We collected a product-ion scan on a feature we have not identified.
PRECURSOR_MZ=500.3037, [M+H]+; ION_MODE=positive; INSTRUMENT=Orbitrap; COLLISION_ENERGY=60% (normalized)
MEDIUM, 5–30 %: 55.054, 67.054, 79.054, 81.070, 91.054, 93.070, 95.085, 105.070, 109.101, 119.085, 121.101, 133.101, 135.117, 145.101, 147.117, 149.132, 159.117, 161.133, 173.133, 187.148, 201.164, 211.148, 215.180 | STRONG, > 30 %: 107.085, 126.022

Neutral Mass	499.2968
Fragments	133.101 C10H13+, 126.022 C2H8NO3S+, 107.085 C8H11+, 105.070 C8H9+, 81.070 C6H9+
Formula	C26H45NO6S
Class	Bile acids, alcohols and derivatives
Np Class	Terpenoids > Steroids
Smiles	CC(CCC(=O)NCCS(=O)(=O)O)C1CCC2C3CCC4CC(O)CCC4(C)C3CC(O)C12C
Name	Taurodeoxycholic acid
